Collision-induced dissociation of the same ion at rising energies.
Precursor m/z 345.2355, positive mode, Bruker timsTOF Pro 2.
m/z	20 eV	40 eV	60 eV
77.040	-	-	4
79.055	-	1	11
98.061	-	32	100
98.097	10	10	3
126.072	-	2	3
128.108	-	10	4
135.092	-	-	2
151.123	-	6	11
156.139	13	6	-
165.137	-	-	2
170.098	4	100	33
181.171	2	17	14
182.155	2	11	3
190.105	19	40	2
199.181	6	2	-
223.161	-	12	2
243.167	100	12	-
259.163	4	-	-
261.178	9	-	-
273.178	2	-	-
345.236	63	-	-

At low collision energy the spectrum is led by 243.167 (C13H21F2N2+); at high energy, 98.061 (C5H8NO+) takes over.
adduct	[M+H]+
formula	C18H30F2N2O2
smiles	CC(C)(C)C(=O)N1CCN(C(=O)C2CCC(F)(F)CC2)C(C)(C)C1
name	1-[4-(4,4-difluorocyclohexanecarbonyl)-3,3-dimethylpiperazin-1-yl]-2,2-dimethylpropan-1-one
